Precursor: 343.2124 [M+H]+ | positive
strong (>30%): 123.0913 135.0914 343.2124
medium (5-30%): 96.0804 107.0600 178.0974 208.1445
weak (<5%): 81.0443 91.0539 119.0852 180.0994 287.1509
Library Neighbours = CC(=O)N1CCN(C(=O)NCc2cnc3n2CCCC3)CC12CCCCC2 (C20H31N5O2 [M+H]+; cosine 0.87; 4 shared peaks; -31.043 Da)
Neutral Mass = 342.2056
Formula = C19H26N4O2
Fragments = 178.0974 C9H12N3O+; 135.0914 C8H11N2+; 123.0913 C7H11N2+; 107.0600 C6H7N2+; 96.0804 C6H10N+
Smiles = CCCCOc1ccc(NC(=O)NCc2cnn3c2CCCC3)cc1
Instrument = Orbitrap ID-X
Collision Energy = stepped or merged NCE 20/30/60
